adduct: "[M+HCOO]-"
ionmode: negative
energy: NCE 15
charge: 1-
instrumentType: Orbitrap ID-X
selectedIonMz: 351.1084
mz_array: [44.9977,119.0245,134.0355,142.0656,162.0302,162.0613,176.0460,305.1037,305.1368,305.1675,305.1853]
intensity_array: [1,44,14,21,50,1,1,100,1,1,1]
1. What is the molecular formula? C17H14N4O2
2. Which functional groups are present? benzene ring; pyridine; indole
3. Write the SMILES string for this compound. O=c1ccc(-c2noc(CCc3c[nH]c4ccccc34)n2)c[nH]1
4. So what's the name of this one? 5-{5-[2-(1H-INDOL-3-YL)ETHYL]-1,2,4-OXADIAZOL-3-YL}-1,2-DIHYDROPYRIDIN-2-ONE
